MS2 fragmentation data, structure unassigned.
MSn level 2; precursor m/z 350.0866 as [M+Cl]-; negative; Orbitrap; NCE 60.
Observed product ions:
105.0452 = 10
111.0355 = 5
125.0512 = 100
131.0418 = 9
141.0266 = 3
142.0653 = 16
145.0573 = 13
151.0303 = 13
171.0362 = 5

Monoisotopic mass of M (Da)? 315.1183. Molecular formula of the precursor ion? C17H15ClF2N3O-. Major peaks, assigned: 145.0573 C6H7F2N2-, 142.0653 C10H8N-, 125.0512 C6H6FN2-. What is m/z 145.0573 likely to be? C6H7F2N2-. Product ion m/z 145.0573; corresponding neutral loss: C11H8ClNO. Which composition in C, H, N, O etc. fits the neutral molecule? C17H15F2N3O. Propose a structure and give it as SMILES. Cc1cc(C(F)F)nn1CC(=O)Nc1cccc2ccccc12.
